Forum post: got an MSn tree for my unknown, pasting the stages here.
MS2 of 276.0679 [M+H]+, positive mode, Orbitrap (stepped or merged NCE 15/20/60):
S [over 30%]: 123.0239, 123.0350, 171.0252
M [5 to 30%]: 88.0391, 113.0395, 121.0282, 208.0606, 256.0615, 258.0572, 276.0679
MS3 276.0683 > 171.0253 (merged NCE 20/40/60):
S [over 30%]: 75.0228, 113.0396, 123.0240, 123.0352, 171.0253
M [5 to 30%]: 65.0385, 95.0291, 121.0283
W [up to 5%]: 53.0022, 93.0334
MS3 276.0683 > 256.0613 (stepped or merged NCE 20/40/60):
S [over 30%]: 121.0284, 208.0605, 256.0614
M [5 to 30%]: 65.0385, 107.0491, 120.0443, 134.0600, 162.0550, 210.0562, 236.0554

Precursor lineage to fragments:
C11H12F2NO5+ -(C3H7NO3)-> C8H5F2O2+
C11H12F2NO5+ -(FH)-> C11H11FNO5+
Question: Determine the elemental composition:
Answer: C11H11F2NO5
Question: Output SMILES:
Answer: O=C(NC(CO)C(=O)O)c1ccccc1OC(F)F
